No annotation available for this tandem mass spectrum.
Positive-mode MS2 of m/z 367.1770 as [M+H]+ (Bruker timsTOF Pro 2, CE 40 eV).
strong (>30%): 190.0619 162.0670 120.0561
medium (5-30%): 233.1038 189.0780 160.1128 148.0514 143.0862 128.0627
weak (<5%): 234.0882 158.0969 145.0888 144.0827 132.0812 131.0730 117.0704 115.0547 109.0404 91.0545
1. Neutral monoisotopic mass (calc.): 366.1692
2. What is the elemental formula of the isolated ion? C20H23N4O3+
3. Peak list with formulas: 190.0619 C9H8N3O2+, 162.0670 C8H8N3O+, 120.0561 C6H6N3+
4. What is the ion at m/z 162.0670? C8H8N3O+
5. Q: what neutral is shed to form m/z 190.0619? C11H15NO
6. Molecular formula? C20H22N4O3
7. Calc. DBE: 12
8. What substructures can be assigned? amide; benzene ring; morpholine; pyrazole
9. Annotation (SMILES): n1cc(-c2nc(C(=O)N3CCOC(C)(c4ccccc4)C3)c(C)o2)cn1C
